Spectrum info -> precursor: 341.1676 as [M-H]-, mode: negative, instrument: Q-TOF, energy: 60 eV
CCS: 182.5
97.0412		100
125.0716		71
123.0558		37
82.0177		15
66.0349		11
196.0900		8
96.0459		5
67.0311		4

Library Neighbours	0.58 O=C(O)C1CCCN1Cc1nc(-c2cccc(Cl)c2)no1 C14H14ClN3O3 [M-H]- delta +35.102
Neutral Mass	342.1744
Candidate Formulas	C14H31ClN2O3S (+1.4 ppm), C20H23FN2O2 (+1.5 ppm), C17H27ClF4 (+3.3 ppm), C23H22N2O (+4.9 ppm); 46 CHNOPSFCl formulas within 10 ppm
Formula	C20H23FN2O2
Precursor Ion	C20H22FN2O2-
Smiles	CN(Cc1ccccc1OCc1ccccc1)C(=O)C1CC(F)CN1
Name	(2R,4S)-N-{[2-(benzyloxy)phenyl]methyl}-4-fluoro-N-methylpyrrolidine-2-carboxamide
